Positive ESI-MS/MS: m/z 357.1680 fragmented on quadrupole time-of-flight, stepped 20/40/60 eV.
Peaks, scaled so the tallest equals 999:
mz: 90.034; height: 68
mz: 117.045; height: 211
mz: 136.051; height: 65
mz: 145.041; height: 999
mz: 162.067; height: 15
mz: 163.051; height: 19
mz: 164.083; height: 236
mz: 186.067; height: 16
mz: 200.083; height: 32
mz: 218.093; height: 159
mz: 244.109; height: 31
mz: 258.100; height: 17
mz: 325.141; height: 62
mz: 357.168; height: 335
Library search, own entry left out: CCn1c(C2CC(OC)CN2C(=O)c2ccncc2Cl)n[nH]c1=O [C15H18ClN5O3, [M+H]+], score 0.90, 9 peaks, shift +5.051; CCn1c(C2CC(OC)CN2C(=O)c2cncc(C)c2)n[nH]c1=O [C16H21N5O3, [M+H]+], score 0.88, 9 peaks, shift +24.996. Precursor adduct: [M+H]+. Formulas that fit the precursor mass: C17H20N6O3 (+2.9 ppm), C13H24F3N4O2P (+5.1 ppm), C12H26F2N6S2 (-6.0 ppm), C14H26F2N2O4S (+7.3 ppm), C22H20N4O (-8.4 ppm); 67 CHNOPSFCl formulas within 10 ppm. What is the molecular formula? C17H20N6O3. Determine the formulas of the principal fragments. 164.083 C8H10N3O+; 145.041 C8H5N2O+; 117.045 C7H5N2+. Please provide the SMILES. CCn1c(C2CC(OC)CN2C(=O)c2cn3ccccc3n2)n[nH]c1=O.
